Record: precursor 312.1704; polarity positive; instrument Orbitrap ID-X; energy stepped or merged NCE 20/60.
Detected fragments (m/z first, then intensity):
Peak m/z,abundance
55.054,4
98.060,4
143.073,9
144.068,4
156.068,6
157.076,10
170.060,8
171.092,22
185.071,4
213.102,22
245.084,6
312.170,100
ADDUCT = [M+H]+
NEUTRAL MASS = 311.1634
PRECURSOR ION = C18H22N3O2+
FRAGMENTS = 213.102 C13H13N2O+, 171.092 C11H11N2+, 170.060 C11H8NO+, 157.076 C10H9N2+, 156.068 C10H8N2+
FORMULA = C18H21N3O2
RDBE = 10
SMILES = O=C(C1CN(c2ccnc3ccccc23)CCO1)N1CCCC1
